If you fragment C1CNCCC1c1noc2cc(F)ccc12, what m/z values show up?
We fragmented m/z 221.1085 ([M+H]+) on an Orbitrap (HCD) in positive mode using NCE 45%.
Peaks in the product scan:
data <- data.frame(mz = c(56.049, 82.065, 84.080, 94.065, 95.073, 178.066, 219.093, 221.108),
  intensity = c(23, 25, 36, 76, 100, 21, 11, 31),
  annotation = c("C3H6N+", "C5H8N+", "C5H10N+", NA, NA, "C10H9FNO+", NA, "C12H14FN2O+"))
